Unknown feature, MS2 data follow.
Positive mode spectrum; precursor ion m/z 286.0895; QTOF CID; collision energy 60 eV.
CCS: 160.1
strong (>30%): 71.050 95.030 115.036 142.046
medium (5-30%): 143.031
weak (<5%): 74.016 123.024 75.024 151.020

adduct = [M+H]+
formula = C13H13F2NO4
smiles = O=C(NC(C(=O)O)c1cc(F)ccc1F)C1CCCO1
